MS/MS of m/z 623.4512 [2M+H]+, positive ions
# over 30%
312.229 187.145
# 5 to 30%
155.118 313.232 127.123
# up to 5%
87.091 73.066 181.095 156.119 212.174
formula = C16H29N3O3
fragments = 312.229 C16H30N3O3+, 187.145 C9H19N2O2+, 155.118 C8H15N2O+, 127.123 C7H15N2+, 87.091 C4H11N2+
groups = amide; methoxy; urea; piperazine
smiles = CC(C)(OC)C(=O)N1CCN(C(=O)NC2CCCCC2)CC1
name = N-cyclohexyl-4-(2-methoxy-2-methylpropanoyl)piperazine-1-carboxamide
instrument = Bruker timsTOF Pro 2
collision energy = stepped 20/40/60 eV
ccs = 262.3
